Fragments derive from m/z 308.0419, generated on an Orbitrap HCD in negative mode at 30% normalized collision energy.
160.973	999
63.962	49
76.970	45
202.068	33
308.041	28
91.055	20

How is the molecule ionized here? [M-H]-. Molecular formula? C14H15NO3S2. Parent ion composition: C14H14NO3S2-. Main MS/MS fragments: 76.970 CHO2S-, 63.962 O2S-. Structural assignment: O=C(CS(=O)(=O)c1cccs1)NCCc1ccccc1.
